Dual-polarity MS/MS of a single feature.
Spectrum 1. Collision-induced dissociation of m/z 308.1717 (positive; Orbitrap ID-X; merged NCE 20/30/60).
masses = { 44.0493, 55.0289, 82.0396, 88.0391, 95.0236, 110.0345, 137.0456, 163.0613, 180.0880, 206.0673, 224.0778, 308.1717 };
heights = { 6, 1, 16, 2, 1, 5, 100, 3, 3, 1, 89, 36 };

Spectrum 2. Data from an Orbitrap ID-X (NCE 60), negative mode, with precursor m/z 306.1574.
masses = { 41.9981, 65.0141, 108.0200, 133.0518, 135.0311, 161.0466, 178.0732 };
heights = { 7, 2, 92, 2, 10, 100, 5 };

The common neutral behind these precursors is 307.1644 from 308.1717 as [M+H]+, 307.1647 from 306.1574 as [M-H]-.
formula	C14H21N5O3
fragments	from the [M-H]- precursor, 178.0732 C7H8N5O-, 161.0466 C7H5N4O-, 135.0311 C5H3N4O-, 41.9981 CNO-
smiles	[nH]1ccn2c(C(C)NC(=O)OC(C)CC(C)C)nnc2c1=O
